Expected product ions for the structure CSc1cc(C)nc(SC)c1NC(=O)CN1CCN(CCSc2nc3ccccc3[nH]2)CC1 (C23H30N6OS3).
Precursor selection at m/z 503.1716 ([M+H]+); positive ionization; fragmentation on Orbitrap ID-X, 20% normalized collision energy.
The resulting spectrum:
(503.171 | 0.10) = C23H31N6OS3+;(353.146 | 1.00) = C16H25N4OS2+;(327.131 | 0.02) = C14H23N4OS2+;(241.047 | 0.29) = C10H13N2OS2+;(177.048 | 0.12) = C9H9N2S+;(125.107 | 0.06) = C7H13N2+
